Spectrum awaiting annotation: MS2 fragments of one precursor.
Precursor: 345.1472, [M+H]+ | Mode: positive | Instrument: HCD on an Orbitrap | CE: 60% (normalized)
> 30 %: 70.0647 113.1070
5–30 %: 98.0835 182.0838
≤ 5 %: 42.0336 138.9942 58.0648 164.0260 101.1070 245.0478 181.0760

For [M+H]+ the neutral molecule weighs 345.1472 - 1.0073 = 344.1399.
Exam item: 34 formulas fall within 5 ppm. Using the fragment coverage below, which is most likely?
C16H17FN6O2 +0.6 ppm, 100%
C17H21N4O2P -0.8 ppm, 100%
C18H21ClN4O -1.4 ppm, 100%
Fragments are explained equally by C18H21ClN4O and C16H17FN6O2; identified formula C18H21ClN4O (-1.4 ppm, RDBE 10).
Subformula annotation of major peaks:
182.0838 C12H10N2+, loss of C6H12ClN2O
164.0260 C9H7ClN+, loss of C9H15N3O
113.1070 C6H13N2+, loss of C12H9ClN2O
98.0835 C5H10N2+, loss of C13H12ClN2O
70.0647 C4H8N+, loss of C14H14ClN3O
58.0648 C3H8N+, loss of C15H14ClN3O
42.0336 C2H4N+, loss of C16H18ClN3O
Cleavage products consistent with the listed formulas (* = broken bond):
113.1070 *CN1CCN(C)CC1
98.0835 *N1CCN(C)CC1
It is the C18H21ClN4O compound drawn as CN1CCN(CC(C#N)Cc2cc(-c3ccccc3Cl)on2)CC1.
